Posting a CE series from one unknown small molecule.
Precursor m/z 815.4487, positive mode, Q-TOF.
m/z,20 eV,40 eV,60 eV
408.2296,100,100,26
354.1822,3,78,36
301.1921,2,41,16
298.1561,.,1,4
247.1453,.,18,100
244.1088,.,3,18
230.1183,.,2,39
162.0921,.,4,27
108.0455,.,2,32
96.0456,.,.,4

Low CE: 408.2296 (C24H30N3O3+) most intense. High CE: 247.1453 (C14H19N2O2+) most intense.
{"adduct": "[2M+H]+", "formula": "C24H29N3O3", "smiles": "O=C(NCc1ccc(OCC2CC2)nc1)c1cccc(NC(=O)C2CCCCC2)c1"}
